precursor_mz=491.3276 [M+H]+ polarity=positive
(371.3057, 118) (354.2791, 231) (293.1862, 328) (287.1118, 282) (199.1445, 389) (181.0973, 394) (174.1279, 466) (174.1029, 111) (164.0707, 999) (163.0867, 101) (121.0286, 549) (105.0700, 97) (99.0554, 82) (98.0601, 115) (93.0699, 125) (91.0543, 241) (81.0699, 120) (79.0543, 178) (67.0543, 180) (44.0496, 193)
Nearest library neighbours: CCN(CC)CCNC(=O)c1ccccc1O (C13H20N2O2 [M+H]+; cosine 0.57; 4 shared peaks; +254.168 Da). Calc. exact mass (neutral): 490.3195. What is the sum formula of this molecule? C31H42N2O3. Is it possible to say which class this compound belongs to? Benzenoids > Benzene and substituted derivatives > Benzoic acids and derivatives. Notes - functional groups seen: amide, phenol, benzene ring. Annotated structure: CCC=CCC=CCC=CCC=CCC=CCC=CCCC(=O)NCCNC(=O)c1ccccc1O. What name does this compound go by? Edasalonexent. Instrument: Orbitrap ID-X. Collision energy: merged NCE 20/30/60.
